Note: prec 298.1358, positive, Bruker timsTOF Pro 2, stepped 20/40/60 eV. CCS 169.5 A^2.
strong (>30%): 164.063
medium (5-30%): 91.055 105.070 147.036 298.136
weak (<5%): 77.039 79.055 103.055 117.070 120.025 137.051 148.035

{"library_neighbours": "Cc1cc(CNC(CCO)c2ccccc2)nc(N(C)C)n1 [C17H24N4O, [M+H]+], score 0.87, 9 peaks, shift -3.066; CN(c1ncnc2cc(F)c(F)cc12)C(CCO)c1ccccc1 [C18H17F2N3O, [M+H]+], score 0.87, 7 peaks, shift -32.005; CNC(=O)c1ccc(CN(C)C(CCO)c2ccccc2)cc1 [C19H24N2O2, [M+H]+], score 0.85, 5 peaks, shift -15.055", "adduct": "[M+H]+", "candidate_formulas": "C17H16FN3O (+2.6 ppm), C12H22F2NO3P (-6.8 ppm), C12H16F5N3 (+7.0 ppm); 25 CHNOPSFCl formulas within 10 ppm", "formula": "C17H16FN3O", "smiles": "OCCC(Nc1ncnc2ccc(F)cc12)c1ccccc1", "name": "(3R)-3-[(6-fluoroquinazolin-4-yl)amino]-3-phenylpropan-1-ol"}
